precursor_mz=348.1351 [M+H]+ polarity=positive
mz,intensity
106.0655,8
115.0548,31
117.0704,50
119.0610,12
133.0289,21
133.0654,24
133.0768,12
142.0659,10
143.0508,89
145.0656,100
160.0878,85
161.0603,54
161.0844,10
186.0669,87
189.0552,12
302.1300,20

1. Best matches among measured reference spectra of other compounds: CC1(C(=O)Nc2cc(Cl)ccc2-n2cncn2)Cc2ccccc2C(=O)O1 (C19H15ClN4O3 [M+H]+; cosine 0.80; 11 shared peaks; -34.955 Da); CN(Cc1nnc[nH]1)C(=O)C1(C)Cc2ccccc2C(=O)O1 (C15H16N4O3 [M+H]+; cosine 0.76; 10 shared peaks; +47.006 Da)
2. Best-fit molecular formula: C20H17N3O3
3. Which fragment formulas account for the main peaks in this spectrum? 186.0669 C10H8N3O+; 145.0656 C10H9O+; 143.0508 C10H7O+
4. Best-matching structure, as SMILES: N(C(=O)C1(C)Cc2ccccc2C(=O)O1)c1ccnn1-c1ccccc1
5. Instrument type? Bruker timsTOF Pro 2
6. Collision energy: 40 eV
7. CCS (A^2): 178.7
